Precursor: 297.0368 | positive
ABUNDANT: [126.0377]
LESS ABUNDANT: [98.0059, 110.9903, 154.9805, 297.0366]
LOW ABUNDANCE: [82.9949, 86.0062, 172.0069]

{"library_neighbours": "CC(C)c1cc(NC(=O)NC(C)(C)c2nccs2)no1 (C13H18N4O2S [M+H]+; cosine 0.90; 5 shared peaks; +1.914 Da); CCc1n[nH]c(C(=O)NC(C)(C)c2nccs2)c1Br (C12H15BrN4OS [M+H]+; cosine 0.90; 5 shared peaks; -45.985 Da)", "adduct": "[M+H]+", "neutral_mass": "296.0289", "candidate_formulas": "C12H12N2O3S2 (+2.0 ppm), C15H8F4S (+4.2 ppm), C12H6F6O2 (+7.9 ppm); 71 CHNOPSFCl formulas within 10 ppm", "formula": "C12H12N2O3S2", "fragments": "154.9805 C6H3O3S+; 126.0377 C6H8NS+; 110.9903 C5H3OS+; 98.0059 C4H4NS+", "rdbe": "8", "smiles": "c1(C(CC)NC(=O)c2ccc(C(=O)O)s2)nccs1", "instrument": "Bruker timsTOF Pro 2", "collision_energy": "20/40/60 eV combined", "ccs": "166.3"}
